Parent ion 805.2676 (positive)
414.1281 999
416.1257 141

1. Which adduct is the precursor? [2M+Na]+
2. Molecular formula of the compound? C19H25N3O2S2
3. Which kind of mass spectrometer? Bruker timsTOF Pro 2
4. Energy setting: 20/40/60 eV combined
5. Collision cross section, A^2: 275.4
